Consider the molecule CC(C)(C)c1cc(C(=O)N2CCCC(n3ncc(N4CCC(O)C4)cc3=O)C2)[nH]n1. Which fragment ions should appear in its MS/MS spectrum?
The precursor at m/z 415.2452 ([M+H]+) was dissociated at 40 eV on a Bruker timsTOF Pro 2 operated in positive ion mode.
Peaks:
84.0819 <19>[C5H10N+]  151.0875 <100>[C8H11N2O+]  180.1136 <8>[C9H14N3O+]  182.0930 <40>[C8H12N3O2+]  234.1608 <72>[C13H20N3O+]  265.1666 <16>[C13H21N4O2+]  332.1722 <6>  415.2472 <47>[C21H31N6O3+]
